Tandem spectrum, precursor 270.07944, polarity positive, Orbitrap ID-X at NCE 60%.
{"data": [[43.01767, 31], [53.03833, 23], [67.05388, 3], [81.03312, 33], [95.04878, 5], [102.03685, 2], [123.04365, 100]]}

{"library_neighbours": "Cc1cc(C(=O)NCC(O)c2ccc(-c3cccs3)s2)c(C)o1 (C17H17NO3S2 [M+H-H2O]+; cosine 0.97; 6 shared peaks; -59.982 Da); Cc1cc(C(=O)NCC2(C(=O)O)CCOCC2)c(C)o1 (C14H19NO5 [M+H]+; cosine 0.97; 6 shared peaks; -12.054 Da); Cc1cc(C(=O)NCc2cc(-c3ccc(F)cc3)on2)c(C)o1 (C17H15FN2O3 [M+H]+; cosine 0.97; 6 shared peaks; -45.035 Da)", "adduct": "[M+H]+", "neutral_mass": "269.0722", "candidate_formulas": "C12H15NO4S (-0.1 ppm), C15H12ClN3 (+0.7 ppm), C10H9F2N5O2 (-1.0 ppm), C12H13ClFN3O (-3.5 ppm), C13H16FNS2 (+5.0 ppm); 11 CHNOPSFCl formulas within 5 ppm", "formula": "C12H15NO4S", "fragments": "123.04365 C7H7O2+; 81.03312 C5H5O+; 43.01767 C2H3O+", "rdbe": "6", "groups": "carboxylic acid; amide; thioether; furan", "smiles": "Cc1cc(C(=O)NC2(C(=O)O)CCSC2)c(C)o1"}
